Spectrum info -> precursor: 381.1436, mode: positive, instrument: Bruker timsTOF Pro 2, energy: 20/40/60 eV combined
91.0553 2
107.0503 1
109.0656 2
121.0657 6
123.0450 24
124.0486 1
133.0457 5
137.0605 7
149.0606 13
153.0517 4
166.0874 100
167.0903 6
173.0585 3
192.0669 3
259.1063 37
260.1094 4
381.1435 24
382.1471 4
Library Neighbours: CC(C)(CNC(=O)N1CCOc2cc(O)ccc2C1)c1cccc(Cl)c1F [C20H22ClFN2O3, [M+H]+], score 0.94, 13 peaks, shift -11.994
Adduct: [M+H]+
Neutral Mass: 380.1348
Candidate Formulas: C17H24F3O4P (-0.3 ppm), C19H19F3N2O3 (+4.1 ppm), C9H17F5N8O3 (+5.1 ppm), C15H18F2N8S (+5.3 ppm), C13H24F4N2O4S (-7.8 ppm); 129 CHNOPSFCl formulas within 10 ppm
Formula: C19H19F3N2O3
Smiles: FC(F)(F)c1ccc(CCNC(=O)N2CCOc3cc(O)ccc3C2)cc1
Name: 8-hydroxy-N-{2-[4-(trifluoromethyl)phenyl]ethyl}-2,3,4,5-tetrahydro-1,4-benzoxazepine-4-carboxamide
